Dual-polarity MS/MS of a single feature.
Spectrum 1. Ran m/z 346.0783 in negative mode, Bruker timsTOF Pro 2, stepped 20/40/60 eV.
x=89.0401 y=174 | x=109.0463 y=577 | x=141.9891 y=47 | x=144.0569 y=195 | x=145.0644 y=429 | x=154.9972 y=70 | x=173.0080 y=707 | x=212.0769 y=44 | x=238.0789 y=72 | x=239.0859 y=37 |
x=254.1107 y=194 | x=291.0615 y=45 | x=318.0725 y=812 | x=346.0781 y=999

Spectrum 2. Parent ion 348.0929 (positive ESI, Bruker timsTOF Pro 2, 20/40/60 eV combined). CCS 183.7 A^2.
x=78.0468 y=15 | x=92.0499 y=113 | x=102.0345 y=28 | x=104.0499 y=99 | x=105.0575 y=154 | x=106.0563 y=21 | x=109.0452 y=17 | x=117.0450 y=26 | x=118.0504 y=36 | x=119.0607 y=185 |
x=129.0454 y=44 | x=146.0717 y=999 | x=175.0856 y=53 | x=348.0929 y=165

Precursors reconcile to 347.0856 from 346.0783 as [M-H]-; 347.0856 from 348.0929 as [M+H]+.
Question: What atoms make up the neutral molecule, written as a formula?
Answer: C15H14FN5O2S
Question: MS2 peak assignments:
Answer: from the [M+H]+ precursor, 104.0499 C7H6N+
Question: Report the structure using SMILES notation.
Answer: c1(C)c(F)cccc1S(=O)(=O)Nc1cc(-n2cnnn2)ccc1C
